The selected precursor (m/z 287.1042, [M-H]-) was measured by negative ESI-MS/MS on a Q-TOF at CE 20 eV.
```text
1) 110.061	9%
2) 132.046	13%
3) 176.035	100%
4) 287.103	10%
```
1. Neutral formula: C15H16N2O4
2. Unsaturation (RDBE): 9
3. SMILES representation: C(#N)C1(C(=O)Nc2cc(C(=O)O)ccc2C)CCOCC1
